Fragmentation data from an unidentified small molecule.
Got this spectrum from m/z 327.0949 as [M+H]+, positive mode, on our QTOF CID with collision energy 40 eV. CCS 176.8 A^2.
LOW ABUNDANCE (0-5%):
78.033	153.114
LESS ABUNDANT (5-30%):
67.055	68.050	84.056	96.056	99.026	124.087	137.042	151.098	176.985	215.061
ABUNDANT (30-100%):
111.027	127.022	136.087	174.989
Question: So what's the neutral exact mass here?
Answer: 326.0871
Question: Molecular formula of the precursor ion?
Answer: C13H19N4O2S2+
Question: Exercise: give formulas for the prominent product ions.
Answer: 215.061 C7H11N4O2S+, 174.989 C6H7O2S2+, 136.087 C7H10N3+, 124.087 C6H10N3+, 111.027 C6H7S+, 99.026 C5H7S+, 96.056 C4H6N3+, 84.056 C3H6N3+
Question: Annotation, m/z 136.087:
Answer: C7H10N3+
Question: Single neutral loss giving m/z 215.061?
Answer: C6H8S
Question: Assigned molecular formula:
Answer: C13H18N4O2S2
Question: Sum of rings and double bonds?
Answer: 7
Question: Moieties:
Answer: sulfonamide, thiophene
Question: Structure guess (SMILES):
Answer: Cc1cc(S(=O)(=O)NCc2nnc(C)n2C2CC2)sc1C
Question: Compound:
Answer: N-[(4-cyclopropyl-5-methyl-4H-1,2,4-triazol-3-yl)methyl]-4,5-dimethylthiophene-2-sulfonamide
